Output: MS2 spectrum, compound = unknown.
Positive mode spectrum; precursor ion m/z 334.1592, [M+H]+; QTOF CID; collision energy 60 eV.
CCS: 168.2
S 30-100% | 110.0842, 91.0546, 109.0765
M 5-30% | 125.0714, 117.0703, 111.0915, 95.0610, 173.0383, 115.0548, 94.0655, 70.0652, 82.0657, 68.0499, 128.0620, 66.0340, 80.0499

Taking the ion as [M+H]+, the neutral mass is 334.1592 - 1.0073 = 333.1519 Da.
Accurate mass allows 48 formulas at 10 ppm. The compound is C17H23N3O2S (+2.5 ppm, 8 rings plus double bonds).
So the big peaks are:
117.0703 C9H9+, loss of C8H15N3O2S
115.0548 C9H7+, loss of C8H17N3O2S
111.0915 C6H11N2+, loss of C11H13NO2S
110.0842 C6H10N2+, loss of C11H14NO2S
109.0765 C6H9N2+, loss of C11H15NO2S
95.0610 C5H7N2+, loss of C12H17NO2S
91.0546 C7H7+, loss of C10H17N3O2S; benzyl/tropylium
Which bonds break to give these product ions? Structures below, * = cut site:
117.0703 *CC(*)Cc1ccccc1
115.0548 *CC(*)Cc1ccccc1
111.0915 *c1c(C)nn(C)c1C
110.0842 *c1c(C)nn(C)c1C
Structure: Cc1nn(C)c(C)c1S(=O)(=O)N1CCCC1Cc1ccccc1 (C17H23N3O2S).
